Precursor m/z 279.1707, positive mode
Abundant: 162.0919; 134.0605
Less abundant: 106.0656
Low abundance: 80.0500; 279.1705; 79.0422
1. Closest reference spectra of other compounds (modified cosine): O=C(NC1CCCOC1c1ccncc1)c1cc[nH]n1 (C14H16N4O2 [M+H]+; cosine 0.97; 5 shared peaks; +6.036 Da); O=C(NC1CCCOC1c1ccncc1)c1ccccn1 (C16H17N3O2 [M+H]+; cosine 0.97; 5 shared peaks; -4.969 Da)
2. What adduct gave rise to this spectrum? [M+H]+
3. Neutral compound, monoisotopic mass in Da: 278.1630
4. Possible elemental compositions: C15H22N2O3 (+1.4 ppm), C13H24F2N2S (+2.1 ppm), C15H22F4 (-8.4 ppm); 12 CHNOPSFCl formulas within 10 ppm
5. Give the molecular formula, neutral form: C15H22N2O3
6. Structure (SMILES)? C1CCC(NC(=O)C(O)C(C)C)C(c2ccncc2)O1
7. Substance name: (2S)-2-hydroxy-3-methyl-N-[(2R,3S)-2-(pyridin-4-yl)oxan-3-yl]butanamide
8. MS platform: Bruker timsTOF Pro 2
9. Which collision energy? 20/40/60 eV combined
10. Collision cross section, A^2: 167.8
